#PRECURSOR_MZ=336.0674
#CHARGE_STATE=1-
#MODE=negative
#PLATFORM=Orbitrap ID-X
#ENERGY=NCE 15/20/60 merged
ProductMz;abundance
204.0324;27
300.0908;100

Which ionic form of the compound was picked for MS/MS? [M+Cl]-
Possible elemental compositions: C15H16N3O2P (0.0 ppm), C16H16ClN3O (-0.6 ppm), C8H18Cl2FN7 (-1.6 ppm), C11H16ClF4N3 (+3.7 ppm), C12H17FN3O3P (-3.8 ppm); 15 CHNOPSFCl formulas within 5 ppm
Molecular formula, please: C16H16ClN3O
Annotate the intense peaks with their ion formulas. 300.0908 C16H15ClN3O-; 204.0324 C10H7ClN3-
What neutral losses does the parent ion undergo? ClH (hydrogen chloride) to 300.0908
Functional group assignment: amide, benzene ring, pyrimidine, aryl chloride
In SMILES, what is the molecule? O=C(Nc1cnc(-c2cccc(Cl)c2)nc1)C1CCCC1
